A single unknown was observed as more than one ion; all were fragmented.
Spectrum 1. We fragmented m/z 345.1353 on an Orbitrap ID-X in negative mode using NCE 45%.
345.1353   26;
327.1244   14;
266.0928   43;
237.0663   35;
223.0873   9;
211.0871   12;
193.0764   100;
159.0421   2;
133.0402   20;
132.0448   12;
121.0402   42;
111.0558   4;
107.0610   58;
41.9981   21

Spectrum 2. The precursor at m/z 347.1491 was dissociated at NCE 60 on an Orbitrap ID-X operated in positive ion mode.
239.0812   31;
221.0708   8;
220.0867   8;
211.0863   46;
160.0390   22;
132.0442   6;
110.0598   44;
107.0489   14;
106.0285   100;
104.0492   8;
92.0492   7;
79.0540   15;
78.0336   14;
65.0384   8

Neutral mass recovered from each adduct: 346.1426 from 345.1353 as [M-H]-, 346.1418 from 347.1491 as [M+H]+.
formula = C20H18N4O2
fragments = from the [M-H]- precursor, 266.0928 C15H12N3O2-; 237.0663 C14H9N2O2-; 193.0764 C13H9N2-; 121.0402 C6H5N2O-; 107.0610 C6H7N2-
smiles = Cc1ccnc(NC(=O)c2cccc(NC(=O)c3cccnc3)c2C)c1
